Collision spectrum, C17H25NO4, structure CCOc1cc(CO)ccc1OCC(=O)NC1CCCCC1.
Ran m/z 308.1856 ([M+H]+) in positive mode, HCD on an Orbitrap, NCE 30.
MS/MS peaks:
strong (>30%): 140.107 [C8H14NO+] 151.075 [C9H11O2+] 181.086 [C10H13O3+] 208.097 [C11H14NO3+]
medium (5-30%): 60.044 [C2H6NO+] 83.085 [C6H11+] 98.096 [C6H12N+] 112.111 [C7H14N+] 122.060 [C7H8NO+] 123.044 [C7H7O2+] 135.044 [C8H7O2+] 137.059 [C8H9O2+] 168.078 [C9H12O3+] 191.070 [C11H11O3+] 196.097 [C10H14NO3+] 226.108 [C11H16NO4+] 290.176 [C17H24NO3+] 308.184 [C17H26NO4+]
